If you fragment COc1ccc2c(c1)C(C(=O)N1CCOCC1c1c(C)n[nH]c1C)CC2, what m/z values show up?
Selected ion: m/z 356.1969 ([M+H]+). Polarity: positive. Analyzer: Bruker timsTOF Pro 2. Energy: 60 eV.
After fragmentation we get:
mz,intensity,formula
86.0602,123,C4H8NO+
91.0545,705,C7H7+
107.0495,155,C7H7O+
110.0842,67,C6H10N2+
115.0547,227,C9H7+
117.0700,219,C9H9+
119.0855,105,C9H11+
131.0492,68,C9H7O+
132.0574,202,C7H6N3+
139.0870,146,C7H11N2O+
147.0811,999,C10H11O+
